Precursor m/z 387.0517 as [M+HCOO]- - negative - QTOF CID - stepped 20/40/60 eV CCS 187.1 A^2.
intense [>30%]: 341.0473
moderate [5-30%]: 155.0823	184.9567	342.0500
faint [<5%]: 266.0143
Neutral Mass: 342.0538
Formula: C15H16Cl2N2O3
Fragments: 341.0473 C15H15Cl2N2O3-, 184.9567 C8H3Cl2O-, 155.0823 C7H11N2O2-
Neutral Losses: CH2O2 (formic acid from the adduct) to 341.0473
Rdbe: 8
Smiles: O=C1COC2CCN(C(=O)Cc3ccc(Cl)c(Cl)c3)CC2N1
